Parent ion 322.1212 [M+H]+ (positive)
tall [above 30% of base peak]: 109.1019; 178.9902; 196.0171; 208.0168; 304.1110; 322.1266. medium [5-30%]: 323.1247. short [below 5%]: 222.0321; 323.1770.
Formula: C17H20ClNO3. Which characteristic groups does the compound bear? amide, alcohol, benzene ring, furan, aryl chloride. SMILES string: O=C(NCC1CCCC(CO)C1)c1cc2cc(Cl)ccc2o1. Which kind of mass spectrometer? Bruker timsTOF Pro 2. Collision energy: 20 eV. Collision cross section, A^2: 177.7.
